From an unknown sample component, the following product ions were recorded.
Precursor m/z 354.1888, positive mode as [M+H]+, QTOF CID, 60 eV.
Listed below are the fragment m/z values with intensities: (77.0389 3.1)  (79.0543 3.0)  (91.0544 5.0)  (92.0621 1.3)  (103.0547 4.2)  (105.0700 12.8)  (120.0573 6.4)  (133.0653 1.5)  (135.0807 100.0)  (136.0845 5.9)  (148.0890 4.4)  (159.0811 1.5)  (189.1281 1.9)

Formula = C19H25F2NO3
Smiles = COc1cc(C2(C(=O)N3CCC(OC(F)F)C3)CCCC2)ccc1C
Name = (3S)-3-(difluoromethoxy)-1-[1-(3-methoxy-4-methylphenyl)cyclopentanecarbonyl]pyrrolidine
